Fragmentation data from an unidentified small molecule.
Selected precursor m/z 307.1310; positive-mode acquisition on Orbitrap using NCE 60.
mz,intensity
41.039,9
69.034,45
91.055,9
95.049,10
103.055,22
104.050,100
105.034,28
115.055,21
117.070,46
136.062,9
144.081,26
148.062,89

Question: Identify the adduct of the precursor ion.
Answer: [M+H]+
Question: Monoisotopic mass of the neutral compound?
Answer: 306.1229
Question: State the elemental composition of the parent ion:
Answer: C16H15N6O+
Question: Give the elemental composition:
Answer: C16H14N6O
Question: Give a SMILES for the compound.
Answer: c1ccc(-c2nc(CCNc3ncnc4[nH]ncc34)co2)cc1
